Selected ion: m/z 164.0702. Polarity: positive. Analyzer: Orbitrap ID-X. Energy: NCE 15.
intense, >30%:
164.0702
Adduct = [M+H-H2O]+
Neutral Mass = 181.0739
Formula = C9H11NO3
Rdbe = 5
Groups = carboxylic acid; pyridine
Smiles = Cc1cc(C)n(C)c(=O)c1C(=O)O
